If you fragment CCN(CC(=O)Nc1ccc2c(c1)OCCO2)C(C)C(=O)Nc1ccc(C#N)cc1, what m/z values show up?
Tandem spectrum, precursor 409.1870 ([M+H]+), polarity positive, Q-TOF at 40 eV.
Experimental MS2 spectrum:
72.081 66 <C4H10N+>; 84.081 100 <C5H10N+>; 131.061 24 <C8H7N2+>; 178.087 42 <C10H12NO2+>; 230.129 16 <C13H16N3O+>; 263.140 93 <C14H19N2O3+>
Ion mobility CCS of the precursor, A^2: 210.0
